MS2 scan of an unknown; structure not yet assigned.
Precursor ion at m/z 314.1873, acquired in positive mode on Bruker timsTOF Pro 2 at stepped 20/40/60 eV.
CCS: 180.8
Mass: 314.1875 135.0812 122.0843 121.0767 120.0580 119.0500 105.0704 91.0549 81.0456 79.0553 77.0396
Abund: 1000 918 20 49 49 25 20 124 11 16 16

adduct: [M+H]+
formula: C18H23N3O2
smiles: COc1ccc(CN(C)C(=O)C2CCc3cncn3C2)cc1C
